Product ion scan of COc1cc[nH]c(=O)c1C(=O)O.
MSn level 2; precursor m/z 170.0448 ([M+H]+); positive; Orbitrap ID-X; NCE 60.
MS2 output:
# big peaks [over 30%]
56.0494; 67.0177; 69.0208; 93.0208 [C5H3NO+]; 99.0314; 109.0157 [C5H3NO2+]; 152.0341 [C7H6NO3+]; 170.0447 [C7H8NO4+]
